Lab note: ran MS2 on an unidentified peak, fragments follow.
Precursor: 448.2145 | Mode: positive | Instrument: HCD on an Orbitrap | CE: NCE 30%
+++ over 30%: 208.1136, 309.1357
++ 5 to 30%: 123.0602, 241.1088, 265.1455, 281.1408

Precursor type [M+H]+; M(neutral) = 448.2145 - 1.0073 = 447.2072 Da.
Accurate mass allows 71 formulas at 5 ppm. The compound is C25H26FN5O2 (+0.4 ppm, 15 rings plus double bonds).
Breaking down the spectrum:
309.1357 C17H17N4O2+, loss of C8H10FN
241.1088 C13H13N4O+, loss of C12H14FNO
208.1136 C12H15FNO+, loss of C13H12N4O
123.0602 C8H8F+, loss of C17H19N5O2
The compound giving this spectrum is K-Ras-PDEdelta-IN-1, C25H26FN5O2, SMILES Cc1ccc(-n2cc3c(C)nn(CCCC(=O)NCCc4ccc(F)cc4)c(=O)c3n2)cc1.
